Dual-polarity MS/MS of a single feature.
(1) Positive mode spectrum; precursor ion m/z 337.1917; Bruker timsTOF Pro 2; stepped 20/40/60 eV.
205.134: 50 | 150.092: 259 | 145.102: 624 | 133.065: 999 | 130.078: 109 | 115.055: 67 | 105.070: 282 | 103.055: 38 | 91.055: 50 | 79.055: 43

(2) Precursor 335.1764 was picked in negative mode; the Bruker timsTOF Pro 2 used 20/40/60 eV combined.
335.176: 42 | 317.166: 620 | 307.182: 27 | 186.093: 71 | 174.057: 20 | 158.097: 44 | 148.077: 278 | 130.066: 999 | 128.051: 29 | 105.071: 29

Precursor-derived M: 336.1844 from 337.1917 as [M+H]+; 336.1837 from 335.1764 as [M-H]-.
{"formula": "C21H24N2O2", "fragments": "from the [M+H]+ precursor, 150.092 C9H12NO+, 145.102 C11H13+, 133.065 C9H9O+, 130.078 C10H10+, 105.070 C8H9+", "smiles": "Cc1ccc2c(c1)C(NC(=O)NC1c3ccccc3CC1O)CCC2"}
